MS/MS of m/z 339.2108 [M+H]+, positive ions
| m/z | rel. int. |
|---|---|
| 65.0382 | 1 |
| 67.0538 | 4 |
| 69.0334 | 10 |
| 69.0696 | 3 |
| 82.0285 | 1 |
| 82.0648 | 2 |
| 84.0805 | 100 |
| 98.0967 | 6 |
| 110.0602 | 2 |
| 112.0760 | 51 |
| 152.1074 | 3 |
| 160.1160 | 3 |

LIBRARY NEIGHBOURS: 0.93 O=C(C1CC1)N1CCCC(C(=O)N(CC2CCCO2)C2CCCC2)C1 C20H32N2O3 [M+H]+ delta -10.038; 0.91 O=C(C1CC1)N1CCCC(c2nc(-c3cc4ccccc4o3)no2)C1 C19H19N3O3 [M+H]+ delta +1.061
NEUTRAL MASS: 338.2028
CANDIDATE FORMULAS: C18H30N2O2S (+2.1 ppm), C16H35O3PS (-2.7 ppm), C23H27FO (-3.2 ppm), C20H28F2O2 (-6.5 ppm), C17H29F3O3 (-9.9 ppm); 30 CHNOPSFCl formulas within 10 ppm
FORMULA: C18H30N2O2S
FRAGMENTS: 112.0760 C6H10NO+, 84.0805 C5H10N+, 69.0334 C4H5O+
SMILES: CCSC1CCC(N(C)C(=O)C2CCCN(C(=O)C3CC3)C2)C1
INSTRUMENT: Bruker timsTOF Pro 2
COLLISION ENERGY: 60 eV
CCS: 186.7
